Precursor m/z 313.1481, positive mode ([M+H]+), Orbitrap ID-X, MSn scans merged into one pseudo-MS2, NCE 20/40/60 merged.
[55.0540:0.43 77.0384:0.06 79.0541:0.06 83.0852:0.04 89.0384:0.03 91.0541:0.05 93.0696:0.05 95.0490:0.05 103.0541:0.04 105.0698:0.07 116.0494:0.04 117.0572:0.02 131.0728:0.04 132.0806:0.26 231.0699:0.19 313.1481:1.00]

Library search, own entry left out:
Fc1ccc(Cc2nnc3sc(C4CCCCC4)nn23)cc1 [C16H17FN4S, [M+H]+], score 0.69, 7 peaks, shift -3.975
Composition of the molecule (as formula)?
C17H20N4S
Does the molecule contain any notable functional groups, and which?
benzene ring
Any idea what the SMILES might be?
Cc1cc(C)cc(-c2nnc3sc(C4CCCCC4)nn23)c1
Compound:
6-cyclohexyl-3-(3,5-dimethylphenyl)[1,2,4]triazolo[3,4-b][1,3,4]thiadiazole
